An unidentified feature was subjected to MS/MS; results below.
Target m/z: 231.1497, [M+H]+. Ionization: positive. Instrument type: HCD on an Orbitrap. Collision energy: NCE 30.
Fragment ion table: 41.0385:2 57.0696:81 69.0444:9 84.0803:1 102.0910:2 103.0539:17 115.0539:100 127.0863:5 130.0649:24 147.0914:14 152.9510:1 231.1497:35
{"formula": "C14H18N2O", "smiles": "CC(C)(C)C(=O)N1N=CCC1c1ccccc1"}
